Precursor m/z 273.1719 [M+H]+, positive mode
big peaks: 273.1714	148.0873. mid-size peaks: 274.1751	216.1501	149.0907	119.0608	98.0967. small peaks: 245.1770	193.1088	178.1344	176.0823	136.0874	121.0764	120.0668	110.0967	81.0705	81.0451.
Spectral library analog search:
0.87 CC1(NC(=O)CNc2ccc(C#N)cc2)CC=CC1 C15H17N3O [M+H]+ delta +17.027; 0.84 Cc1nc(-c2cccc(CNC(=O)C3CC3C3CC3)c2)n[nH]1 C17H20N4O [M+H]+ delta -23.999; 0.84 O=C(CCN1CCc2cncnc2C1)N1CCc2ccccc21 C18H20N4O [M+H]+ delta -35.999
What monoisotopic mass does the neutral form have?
272.1637
Candidate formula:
C15H20N4O
Which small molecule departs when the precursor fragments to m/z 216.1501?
C2H3NO
Structure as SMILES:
O=C1CN(c2ccnc(C3CC3)n2)C2CCCCC2N1
MS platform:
Bruker timsTOF Pro 2
Collision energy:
40 eV
Collision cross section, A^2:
166.8
